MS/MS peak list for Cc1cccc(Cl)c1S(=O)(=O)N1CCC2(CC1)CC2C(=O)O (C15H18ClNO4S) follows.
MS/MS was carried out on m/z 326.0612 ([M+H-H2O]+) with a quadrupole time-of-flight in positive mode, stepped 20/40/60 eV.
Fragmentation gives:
79.0546 <12> (C6H7+); 89.0386 <36> (C7H5+); 93.0697 <9> (C7H9+); 99.0000 <14>; 109.0649 <10> (C7H9O+)
125.0153 <100> (C7H6Cl+); 137.0842 <34> (C8H11NO+); 153.0203 <7>; 188.9774 <29> (C7H6ClO2S+); 218.0046 <9> (C8H9ClNO2S+)
CCS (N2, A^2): 164.4
